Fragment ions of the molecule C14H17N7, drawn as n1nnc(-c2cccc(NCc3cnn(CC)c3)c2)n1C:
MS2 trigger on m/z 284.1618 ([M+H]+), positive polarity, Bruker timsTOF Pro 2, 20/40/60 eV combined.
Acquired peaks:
284.1626	393	C14H18N7+
256.1561	718
241.1456	872
160.0878	495
132.0691	305
109.0771	999	C6H9N2+
105.0584	293	C7H7N+
81.0460	450	C4H5N2+
Collision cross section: 165.1
